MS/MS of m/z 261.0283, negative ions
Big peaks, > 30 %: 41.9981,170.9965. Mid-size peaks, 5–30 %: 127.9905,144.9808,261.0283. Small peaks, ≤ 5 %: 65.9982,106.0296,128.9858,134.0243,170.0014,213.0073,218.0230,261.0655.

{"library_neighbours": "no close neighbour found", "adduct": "[M-H]-", "formula": "C9H11ClN2O5", "fragments": "170.9965 C6H4ClN2O2-; 144.9808 C4H2ClN2O2-; 41.9981 CNO-", "name": "5-Chloro-2'-deoxyuridine", "smiles": "O=c1[nH]c(=O)n(C2CC(O)C(CO)O2)cc1Cl", "instrument": "Orbitrap ID-X", "collision_energy": "NCE 30"}
